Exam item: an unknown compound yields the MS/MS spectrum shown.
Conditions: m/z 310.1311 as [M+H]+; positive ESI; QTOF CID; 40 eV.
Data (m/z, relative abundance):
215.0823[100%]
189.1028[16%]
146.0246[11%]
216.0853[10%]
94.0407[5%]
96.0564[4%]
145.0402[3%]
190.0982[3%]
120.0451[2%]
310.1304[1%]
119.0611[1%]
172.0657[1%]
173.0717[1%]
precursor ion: C16H16N5O2+
fragments: 215.0823 C12H11N2O2+, 189.1028 C11H13N2O+, 96.0564 C4H6N3+, 94.0407 C4H4N3+
formula: C16H15N5O2
smiles: Cc1nc(-c2ccc(NC(=O)c3nccnc3N)cc2)oc1C
name: 3-amino-N-[4-(4,5-dimethyl-1,3-oxazol-2-yl)phenyl]pyrazine-2-carboxamide
